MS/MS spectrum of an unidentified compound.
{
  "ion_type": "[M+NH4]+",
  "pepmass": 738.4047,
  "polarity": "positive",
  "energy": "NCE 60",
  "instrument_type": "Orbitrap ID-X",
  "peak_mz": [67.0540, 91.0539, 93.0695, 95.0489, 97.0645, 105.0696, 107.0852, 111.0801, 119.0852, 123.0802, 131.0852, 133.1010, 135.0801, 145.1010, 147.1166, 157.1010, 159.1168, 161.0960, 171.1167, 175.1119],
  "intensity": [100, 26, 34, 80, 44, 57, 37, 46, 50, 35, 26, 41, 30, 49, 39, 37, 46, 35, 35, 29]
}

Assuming [M+NH4]+, subtracting the adduct gives 738.4047 - 18.0338 = 720.3709 Da for the neutral.
The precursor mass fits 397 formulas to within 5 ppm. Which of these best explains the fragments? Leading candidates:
C43H52N4O4S -0.1 ppm, 100%
C35H48N10O7 +0.2 ppm, 100%
C38H56O13 -1.7 ppm, 100%
Equal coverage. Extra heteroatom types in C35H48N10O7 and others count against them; C38H56O13 stands (-1.7 ppm, RDBE 11).
Here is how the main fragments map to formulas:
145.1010 C11H13+, loss of C27H47NO13
119.0852 C9H11+, loss of C29H49NO13
105.0696 C8H9+, loss of C30H51NO13
95.0489 C6H7O+, loss of C32H53NO12
67.0540 C5H7+, loss of C33H53NO13
Possible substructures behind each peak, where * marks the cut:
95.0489 *C(=O)C=CC(*)(C)C
67.0540 *C=CC(*)(C)C
The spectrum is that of Arvenin I, C38H56O13, SMILES OC1CC2(C)C3CC=C4C(CC(OC5OC(CO)C(O)C(O)C5O)C(=O)C4(C)C)C3(C)C(=O)CC2(C)C1C(C)(O)C(=O)C=CC(C)(C)OC(C)=O.
How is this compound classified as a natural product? Terpenoids > Triterpenoids > Cucurbitane triterpenoids
